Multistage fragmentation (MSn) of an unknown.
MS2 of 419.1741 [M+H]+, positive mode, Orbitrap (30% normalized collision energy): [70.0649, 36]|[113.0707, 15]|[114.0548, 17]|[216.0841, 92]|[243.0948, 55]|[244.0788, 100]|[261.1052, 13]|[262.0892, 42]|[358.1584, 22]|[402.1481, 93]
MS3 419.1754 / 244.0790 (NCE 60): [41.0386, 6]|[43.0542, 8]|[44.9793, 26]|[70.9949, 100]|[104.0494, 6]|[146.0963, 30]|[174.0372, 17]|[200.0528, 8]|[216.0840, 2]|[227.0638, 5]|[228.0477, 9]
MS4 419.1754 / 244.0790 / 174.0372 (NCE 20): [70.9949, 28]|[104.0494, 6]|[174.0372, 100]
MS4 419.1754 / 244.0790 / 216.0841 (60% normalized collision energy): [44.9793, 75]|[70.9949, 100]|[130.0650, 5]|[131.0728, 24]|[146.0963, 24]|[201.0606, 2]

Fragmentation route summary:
C20H27N4O4S+, minus C6H13N3O3 gives C14H14NOS+, minus C4H6O gives C10H8NS+
C20H27N4O4S+, minus C6H13N3O3 gives C14H14NOS+, minus CO gives C13H14NS+
{"formula": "C20H26N4O4S", "smiles": "CC(C)c1ccc(-c2nc(CC(=O)NC(CCCNC(N)=O)C(=O)O)cs2)cc1"}
